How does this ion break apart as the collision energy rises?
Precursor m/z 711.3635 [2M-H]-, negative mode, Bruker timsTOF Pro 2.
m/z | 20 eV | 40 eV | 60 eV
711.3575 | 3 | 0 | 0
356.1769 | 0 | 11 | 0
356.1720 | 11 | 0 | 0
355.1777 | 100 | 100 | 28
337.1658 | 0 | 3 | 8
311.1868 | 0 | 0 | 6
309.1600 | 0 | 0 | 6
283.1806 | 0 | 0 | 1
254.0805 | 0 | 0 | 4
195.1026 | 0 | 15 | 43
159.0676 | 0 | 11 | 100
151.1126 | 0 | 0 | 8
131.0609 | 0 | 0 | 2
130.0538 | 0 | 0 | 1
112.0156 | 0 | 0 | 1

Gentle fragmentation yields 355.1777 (C19H23N4O3-) as the main ion, while stronger fragmentation makes 159.0676 (C8H7N4-) the main ion.
fragments: 355.1777 C19H23N4O3-; 195.1026 C11H15O3-; 159.0676 C8H7N4-
formula: C19H24N4O3
smiles: CC(CC(=O)O)(C(=O)Nc1cccc(-n2ccnn2)c1)C1CCCCC1
